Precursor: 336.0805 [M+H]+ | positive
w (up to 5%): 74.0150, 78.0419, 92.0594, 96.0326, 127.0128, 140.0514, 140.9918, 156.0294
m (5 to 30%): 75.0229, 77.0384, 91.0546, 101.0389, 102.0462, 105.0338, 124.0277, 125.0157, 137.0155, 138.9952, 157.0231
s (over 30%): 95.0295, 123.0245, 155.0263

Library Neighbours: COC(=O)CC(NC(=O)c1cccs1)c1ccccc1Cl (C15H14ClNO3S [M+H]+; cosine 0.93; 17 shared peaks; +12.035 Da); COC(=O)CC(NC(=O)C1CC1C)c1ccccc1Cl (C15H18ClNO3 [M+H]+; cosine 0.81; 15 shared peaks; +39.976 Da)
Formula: C17H15ClFNO3
Fragments: 155.0263 C8H8ClO+; 123.0245 C7H4FO+; 95.0295 C6H4F+
Smiles: COC(=O)CC(NC(=O)c1ccccc1F)c1ccccc1Cl
Instrument: Bruker timsTOF Pro 2
Collision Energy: 60 eV
Ccs: 170.9
